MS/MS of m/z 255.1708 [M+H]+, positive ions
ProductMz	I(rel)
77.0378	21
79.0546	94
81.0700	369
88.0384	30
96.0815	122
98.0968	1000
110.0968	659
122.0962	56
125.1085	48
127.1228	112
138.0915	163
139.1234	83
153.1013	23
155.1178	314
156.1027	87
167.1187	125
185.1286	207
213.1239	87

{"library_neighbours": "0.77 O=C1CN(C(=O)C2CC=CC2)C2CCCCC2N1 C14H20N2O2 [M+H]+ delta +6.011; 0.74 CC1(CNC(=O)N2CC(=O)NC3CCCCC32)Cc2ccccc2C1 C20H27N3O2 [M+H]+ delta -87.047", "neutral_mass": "254.1630", "formula": "C13H22N2O3", "fragments": "185.1286 C9H17N2O2+, 167.1187 C9H15N2O+, 155.1178 C8H15N2O+, 138.0915 C8H12NO+, 110.0968 C7H12N+, 98.0968 C6H12N+, 96.0815 C6H10N+, 81.0700 C6H9+", "smiles": "CC(C)OCC(=O)N1CC(=O)NC2CCCCC21", "instrument": "Bruker timsTOF Pro 2", "collision_energy": "40 eV", "ccs": "163.0"}
